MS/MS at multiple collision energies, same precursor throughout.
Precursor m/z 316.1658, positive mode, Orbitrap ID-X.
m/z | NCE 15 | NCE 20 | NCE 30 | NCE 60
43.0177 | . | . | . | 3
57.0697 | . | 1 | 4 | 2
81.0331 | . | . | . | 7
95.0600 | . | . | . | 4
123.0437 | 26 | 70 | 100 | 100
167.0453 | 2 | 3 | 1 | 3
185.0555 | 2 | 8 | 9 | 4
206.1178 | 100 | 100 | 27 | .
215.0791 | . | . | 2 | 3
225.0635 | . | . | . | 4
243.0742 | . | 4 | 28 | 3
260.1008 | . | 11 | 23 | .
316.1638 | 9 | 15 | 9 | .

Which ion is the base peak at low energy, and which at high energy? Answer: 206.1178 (C12H16NO2+) and 123.0437 (C7H7O2+), respectively.
Question: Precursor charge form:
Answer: [M+H]+
Question: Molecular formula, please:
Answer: C17H21N3O3
Question: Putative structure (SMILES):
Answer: Cc1ccc(OC2CCCN(C(=O)c3cc(C)oc3C)C2)nn1
